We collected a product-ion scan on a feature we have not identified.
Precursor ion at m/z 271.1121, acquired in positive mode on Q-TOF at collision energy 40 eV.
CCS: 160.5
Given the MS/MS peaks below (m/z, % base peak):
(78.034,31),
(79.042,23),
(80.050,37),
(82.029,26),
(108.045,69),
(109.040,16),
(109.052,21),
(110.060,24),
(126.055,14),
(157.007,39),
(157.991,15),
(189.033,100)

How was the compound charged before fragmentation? [M+H]+. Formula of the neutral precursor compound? C12H18N2O3S. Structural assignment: COc1ccncc1S(=O)(=O)N1CCCC1(C)C. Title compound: 3-[(2,2-dimethylpyrrolidin-1-yl)sulfonyl]-4-methoxypyridine.
